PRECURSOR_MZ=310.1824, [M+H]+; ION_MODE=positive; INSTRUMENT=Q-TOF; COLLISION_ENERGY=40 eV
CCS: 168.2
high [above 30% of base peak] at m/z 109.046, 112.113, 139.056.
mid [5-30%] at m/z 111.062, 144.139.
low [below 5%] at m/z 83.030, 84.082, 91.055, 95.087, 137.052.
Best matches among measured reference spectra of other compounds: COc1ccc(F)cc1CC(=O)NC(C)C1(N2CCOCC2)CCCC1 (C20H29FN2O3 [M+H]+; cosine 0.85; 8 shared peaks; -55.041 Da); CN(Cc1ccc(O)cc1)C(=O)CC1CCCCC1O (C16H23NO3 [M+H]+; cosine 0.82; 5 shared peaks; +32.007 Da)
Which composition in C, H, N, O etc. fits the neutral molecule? C17H24FNO3
Annotated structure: COCC1CCCCN(C(=O)Cc2cc(F)ccc2OC)C1
